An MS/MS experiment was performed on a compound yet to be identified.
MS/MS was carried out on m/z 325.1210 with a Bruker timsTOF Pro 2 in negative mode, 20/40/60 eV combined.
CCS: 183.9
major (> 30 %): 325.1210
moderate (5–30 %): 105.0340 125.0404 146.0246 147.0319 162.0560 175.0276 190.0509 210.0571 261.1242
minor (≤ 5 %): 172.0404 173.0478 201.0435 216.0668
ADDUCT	[M-H]-
NEUTRAL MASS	326.1278
PRECURSOR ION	C15H18FN2O5-
FRAGMENTS	190.0509 C10H8NO3-, 175.0276 C9H5NO3-, 146.0246 C8H4NO2-
FORMULA	C15H19FN2O5
RDBE	7
GROUPS	carboxylic acid, amide, alcohol, methoxy, tertiary amine, benzene ring, pyrrolidine
NAME	2-{[(4R)-1-(2-fluoro-4-methoxybenzoyl)-4-hydroxypyrrolidin-3-yl](methyl)amino}acetic acid
SMILES	COc1ccc(C(=O)N2CC(O)C(N(C)CC(=O)O)C2)c(F)c1
